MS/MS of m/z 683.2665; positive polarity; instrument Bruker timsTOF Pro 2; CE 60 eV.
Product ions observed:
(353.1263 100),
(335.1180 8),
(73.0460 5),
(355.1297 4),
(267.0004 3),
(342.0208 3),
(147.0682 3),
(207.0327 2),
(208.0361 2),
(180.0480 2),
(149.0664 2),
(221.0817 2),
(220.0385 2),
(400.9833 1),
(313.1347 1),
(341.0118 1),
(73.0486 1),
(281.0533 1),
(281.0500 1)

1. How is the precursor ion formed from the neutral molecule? [2M+Na]+
2. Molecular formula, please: C18H19FN2O3
3. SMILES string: C(O)(CNC(=O)c1cc(NC(C)=O)ccc1F)Cc1ccccc1
4. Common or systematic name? 5-acetamido-2-fluoro-N-(2-hydroxy-3-phenylpropyl)benzamide
